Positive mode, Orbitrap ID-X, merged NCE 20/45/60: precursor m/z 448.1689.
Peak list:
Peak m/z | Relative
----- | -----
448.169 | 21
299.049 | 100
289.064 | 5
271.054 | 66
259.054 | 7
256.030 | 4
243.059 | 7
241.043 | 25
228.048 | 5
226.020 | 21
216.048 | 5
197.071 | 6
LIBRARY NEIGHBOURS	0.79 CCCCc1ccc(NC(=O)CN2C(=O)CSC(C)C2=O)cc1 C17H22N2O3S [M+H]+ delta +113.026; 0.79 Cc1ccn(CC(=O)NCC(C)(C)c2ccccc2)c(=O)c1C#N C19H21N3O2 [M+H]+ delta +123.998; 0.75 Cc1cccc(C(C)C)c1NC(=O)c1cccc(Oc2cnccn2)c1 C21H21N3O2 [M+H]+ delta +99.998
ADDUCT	[M+H]+
FORMULA	C25H25N3O3S
FRAGMENTS	299.049 C15H11N2O3S+, 271.054 C14H11N2O2S+, 259.054 C13H11N2O2S+, 243.059 C13H11N2OS+, 241.043 C13H9N2OS+, 226.020 C12H6N2OS+
SMILES	CCc1cccc(CC)c1NC(=O)Cn1cnc2scc(-c3ccc(OC)cc3)c2c1=O
